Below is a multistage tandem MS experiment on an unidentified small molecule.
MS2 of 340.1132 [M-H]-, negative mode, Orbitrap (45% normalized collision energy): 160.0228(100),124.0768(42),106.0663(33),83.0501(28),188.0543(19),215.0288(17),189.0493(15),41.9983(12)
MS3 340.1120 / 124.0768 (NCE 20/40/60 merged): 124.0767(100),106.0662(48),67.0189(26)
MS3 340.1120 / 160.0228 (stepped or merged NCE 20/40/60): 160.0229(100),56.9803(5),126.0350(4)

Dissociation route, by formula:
C18H18N3O2S-, minus C11H8N2OS gives C7H10NO-
C18H18N3O2S-, minus C9H12N2O2 gives C9H6NS-
Which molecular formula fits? C18H19N3O2S. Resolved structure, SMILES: Cc1noc(C)c1CCC(=O)NCc1cccnc1-c1cccs1.
